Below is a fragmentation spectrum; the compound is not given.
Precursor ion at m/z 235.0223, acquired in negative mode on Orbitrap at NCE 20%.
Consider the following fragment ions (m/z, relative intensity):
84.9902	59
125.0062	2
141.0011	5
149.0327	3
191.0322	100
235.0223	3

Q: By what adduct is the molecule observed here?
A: [M-H]-
Q: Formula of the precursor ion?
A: C9H6F3O4-
Q: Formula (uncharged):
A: C9H7F3O4
Q: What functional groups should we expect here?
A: carboxylic acid, alcohol, benzene ring, trifluoromethyl
Q: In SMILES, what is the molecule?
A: O=C(O)C(O)c1cccc(OC(F)(F)F)c1
